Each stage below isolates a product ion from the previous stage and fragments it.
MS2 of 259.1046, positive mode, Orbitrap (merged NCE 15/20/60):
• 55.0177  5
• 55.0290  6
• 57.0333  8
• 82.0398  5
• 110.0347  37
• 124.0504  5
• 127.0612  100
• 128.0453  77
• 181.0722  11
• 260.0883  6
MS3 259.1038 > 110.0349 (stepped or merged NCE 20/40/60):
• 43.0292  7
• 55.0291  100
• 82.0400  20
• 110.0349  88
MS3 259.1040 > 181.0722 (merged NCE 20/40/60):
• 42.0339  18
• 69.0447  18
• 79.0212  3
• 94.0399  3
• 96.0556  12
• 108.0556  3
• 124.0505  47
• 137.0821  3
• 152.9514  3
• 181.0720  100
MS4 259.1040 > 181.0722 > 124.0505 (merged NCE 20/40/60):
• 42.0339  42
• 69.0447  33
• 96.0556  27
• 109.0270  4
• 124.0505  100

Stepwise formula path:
C9H15N4O5+ -(C5H11NO4)-> C4H4N3O+
C9H15N4O5+ -(C2H6O3)-> C7H9N4O2+ -(C2H3NO)-> C5H6N3O+
1. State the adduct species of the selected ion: [M+H]+
2. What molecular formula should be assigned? C9H14N4O5
3. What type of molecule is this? Nucleosides, nucleotides, and analogues / Imidazole ribonucleosides and ribonucleotides
4. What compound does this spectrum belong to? Acadesine
5. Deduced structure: NC(=O)c1ncn(C2OC(CO)C(O)C2O)c1N
